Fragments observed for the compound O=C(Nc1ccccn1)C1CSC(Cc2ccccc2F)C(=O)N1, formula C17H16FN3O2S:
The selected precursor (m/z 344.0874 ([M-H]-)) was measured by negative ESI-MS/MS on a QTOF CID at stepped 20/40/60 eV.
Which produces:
- 93.0468=64
- 133.0115=8 C8H5S-
- 133.0397=4 C7H5N2O-
- 135.0270=6 C8H7S-
- 144.0453=8 C9H6NO-
- 162.0671=22 C8H8N3O-
- 178.0332=28 C9H8NOS-
- 179.0273=4
- 184.0398=14 C11H6NO2-
- 187.0222=24 C11H7OS-
- 190.0641=39
- 198.0405=5 C9H9FNOS-
- 204.0481=39 C11H10NOS-
- 207.0290=4 C11H8FOS-
- 224.0537=4
- 235.0429=7 C10H9N3O2S-
- 250.0335=10
- 298.1000=17 C16H13FN3O2-
- 310.0998=20 C17H13FN3O2-
- 344.0885=100 C17H15FN3O2S-
CCS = 183.3
